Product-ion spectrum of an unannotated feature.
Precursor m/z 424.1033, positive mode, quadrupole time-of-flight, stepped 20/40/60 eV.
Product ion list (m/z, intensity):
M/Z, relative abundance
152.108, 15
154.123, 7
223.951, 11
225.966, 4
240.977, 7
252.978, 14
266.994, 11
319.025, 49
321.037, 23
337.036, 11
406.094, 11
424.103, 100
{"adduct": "[M+H]+", "formula": "C19H23BrFN3O2", "name": "1-(6-bromo-7-fluoroquinolin-2-yl)-4-[(morpholin-4-yl)methyl]piperidin-4-ol", "smiles": "OC1(CN2CCOCC2)CCN(c2ccc3cc(Br)c(F)cc3n2)CC1"}
